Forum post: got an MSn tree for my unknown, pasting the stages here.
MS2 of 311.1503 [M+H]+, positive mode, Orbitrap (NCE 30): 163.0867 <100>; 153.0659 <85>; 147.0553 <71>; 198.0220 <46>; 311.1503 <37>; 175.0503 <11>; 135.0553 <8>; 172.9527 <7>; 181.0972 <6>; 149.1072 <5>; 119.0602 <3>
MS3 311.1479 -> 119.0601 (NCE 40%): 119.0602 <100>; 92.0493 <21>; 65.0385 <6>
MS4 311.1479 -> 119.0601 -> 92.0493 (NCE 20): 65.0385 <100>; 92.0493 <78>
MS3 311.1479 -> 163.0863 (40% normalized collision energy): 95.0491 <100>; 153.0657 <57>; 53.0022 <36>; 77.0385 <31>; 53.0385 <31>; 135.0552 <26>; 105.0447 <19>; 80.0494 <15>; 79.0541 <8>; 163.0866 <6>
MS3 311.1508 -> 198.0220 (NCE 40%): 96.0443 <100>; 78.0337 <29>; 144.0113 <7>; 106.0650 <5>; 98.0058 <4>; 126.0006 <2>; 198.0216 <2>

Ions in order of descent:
C17H19N4O2+ -(C10H12N2O2)-> C7H7N2+ -(CHN)-> C6H6N+
C17H19N4O2+ -(C8H8N2O)-> C9H11N2O+
Chemical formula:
C17H18N4O2
Putative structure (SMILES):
CCn1nc(C2CC2)cc1C(=O)N1CC(=O)Nc2ccccc21
